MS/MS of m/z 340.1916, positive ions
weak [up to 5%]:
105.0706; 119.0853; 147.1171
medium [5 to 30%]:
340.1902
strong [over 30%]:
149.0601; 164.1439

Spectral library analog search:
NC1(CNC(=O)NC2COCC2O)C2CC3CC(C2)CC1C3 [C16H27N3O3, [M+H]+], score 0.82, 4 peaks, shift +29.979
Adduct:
[M+H-H2O]+
Identify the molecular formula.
C21H27NO4
Q: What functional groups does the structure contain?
amide, alcohol, benzene ring
Annotated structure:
O=C(Cc1ccc2c(c1)OCCO2)NCC1(O)C2CC3CC(C2)CC1C3
Instrument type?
Bruker timsTOF Pro 2
Which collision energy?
40 eV
CCS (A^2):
187.8
